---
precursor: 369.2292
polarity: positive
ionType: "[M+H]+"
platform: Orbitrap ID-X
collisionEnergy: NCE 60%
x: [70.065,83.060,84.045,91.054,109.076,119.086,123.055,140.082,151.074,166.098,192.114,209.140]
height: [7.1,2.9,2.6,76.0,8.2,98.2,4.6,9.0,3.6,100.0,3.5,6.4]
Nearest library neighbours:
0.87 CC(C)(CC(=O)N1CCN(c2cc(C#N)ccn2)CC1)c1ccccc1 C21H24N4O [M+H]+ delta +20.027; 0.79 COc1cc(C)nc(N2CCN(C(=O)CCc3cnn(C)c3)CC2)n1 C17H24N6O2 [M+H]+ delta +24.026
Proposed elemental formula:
C21H28N4O2
Report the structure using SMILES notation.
COc1cc(C)nc(N2CCN(C(=O)CC(C)(C)c3ccccc3)CC2)n1
